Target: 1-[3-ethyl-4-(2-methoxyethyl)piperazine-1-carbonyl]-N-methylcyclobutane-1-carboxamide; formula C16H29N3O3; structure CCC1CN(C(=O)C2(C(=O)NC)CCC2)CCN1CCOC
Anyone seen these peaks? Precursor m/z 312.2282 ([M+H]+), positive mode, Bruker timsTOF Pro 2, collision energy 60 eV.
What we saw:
m/z=70.0652, int=29, id=C4H8N+; m/z=81.0449, int=28, id=C4H5N2+; m/z=84.0806, int=73, id=C5H10N+; m/z=97.0773, int=49, id=C5H9N2+; m/z=109.0403, int=35, id=C5H5N2O+; m/z=112.0761, int=100, id=C6H10NO+; m/z=124.0762, int=32, id=C7H10NO+; m/z=125.0707, int=28, id=C6H9N2O+; m/z=125.1078, int=81, id=C7H13N2+; m/z=150.0921, int=27, id=C9H12NO+; m/z=178.0942, int=33; m/z=179.0828, int=43, id=C9H11N2O2+
